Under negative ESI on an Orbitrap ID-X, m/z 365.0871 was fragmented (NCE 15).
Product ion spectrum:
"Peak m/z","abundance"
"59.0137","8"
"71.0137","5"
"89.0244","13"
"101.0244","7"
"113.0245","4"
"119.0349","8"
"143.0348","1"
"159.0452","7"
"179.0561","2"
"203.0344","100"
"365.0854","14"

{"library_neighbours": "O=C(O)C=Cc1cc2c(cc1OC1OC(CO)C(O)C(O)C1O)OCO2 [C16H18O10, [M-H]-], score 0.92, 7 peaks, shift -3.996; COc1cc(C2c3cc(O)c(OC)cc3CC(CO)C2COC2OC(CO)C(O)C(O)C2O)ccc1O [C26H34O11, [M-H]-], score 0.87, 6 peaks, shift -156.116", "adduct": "[M-H]-", "neutral_mass": "366.0951", "formula": "C17H18O9", "fragments": "203.0344 C11H7O4-, 159.0452 C10H7O2-, 119.0349 C4H7O4-, 89.0244 C3H5O3-, 59.0137 C2H3O2-", "neutral_losses": "C6H10O5 (an anhydrohexose) to 203.0344", "class": "Carbohydrates and carbohydrate conjugates", "groups": "carboxylic acid, alcohol, glycoside, benzene ring, furan", "smiles": "O=C(O)C=Cc1ccc2occc2c1OC1OC(CO)C(O)C(O)C1O"}
